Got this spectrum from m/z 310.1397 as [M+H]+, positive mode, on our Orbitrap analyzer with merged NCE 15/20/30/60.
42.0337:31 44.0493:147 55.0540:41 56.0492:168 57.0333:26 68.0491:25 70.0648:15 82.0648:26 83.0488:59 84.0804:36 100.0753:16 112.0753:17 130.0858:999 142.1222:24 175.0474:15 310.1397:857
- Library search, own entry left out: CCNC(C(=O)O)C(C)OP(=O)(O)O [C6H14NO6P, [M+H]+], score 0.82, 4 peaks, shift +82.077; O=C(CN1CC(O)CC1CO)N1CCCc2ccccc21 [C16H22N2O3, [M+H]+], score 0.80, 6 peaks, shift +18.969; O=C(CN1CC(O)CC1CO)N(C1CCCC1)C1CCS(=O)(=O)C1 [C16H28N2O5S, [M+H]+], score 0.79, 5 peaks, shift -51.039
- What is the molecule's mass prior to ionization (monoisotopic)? 309.1325
- Possible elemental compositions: C14H19N3O5 (-0.2 ppm), C14H25ClFNOS (-1.7 ppm), C15H23N3S2 (-3.0 ppm); 14 CHNOPSFCl formulas within 5 ppm
- Predicted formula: C14H19N3O5
- Exercise: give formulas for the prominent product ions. 130.0858 C6H12NO2+; 83.0488 C5H7O+; 56.0492 C3H6N+; 55.0540 C4H7+; 44.0493 C2H6N+
- Translate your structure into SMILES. O=C(CCN1CC(O)CC1CO)Nc1ccccc1[N+](=O)[O-]
